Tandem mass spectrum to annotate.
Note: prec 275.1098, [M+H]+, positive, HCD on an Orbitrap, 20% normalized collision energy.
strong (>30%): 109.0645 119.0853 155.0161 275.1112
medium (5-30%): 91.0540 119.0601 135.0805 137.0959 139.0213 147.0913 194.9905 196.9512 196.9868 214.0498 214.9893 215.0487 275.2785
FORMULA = C16H18O2S
SMILES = Cc1ccc(S(=O)(=O)c2c(C)cc(C)cc2C)cc1
